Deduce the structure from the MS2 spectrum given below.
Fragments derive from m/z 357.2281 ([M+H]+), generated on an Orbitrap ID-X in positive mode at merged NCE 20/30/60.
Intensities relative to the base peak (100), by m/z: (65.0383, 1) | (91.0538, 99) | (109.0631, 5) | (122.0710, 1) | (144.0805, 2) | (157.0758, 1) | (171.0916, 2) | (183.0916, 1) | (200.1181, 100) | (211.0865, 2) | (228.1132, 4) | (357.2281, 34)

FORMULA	C20H28N4O2
SMILES	CC(NC(=O)C(N)Cc1cn(Cc2ccccc2)cn1)C1CCOCC1
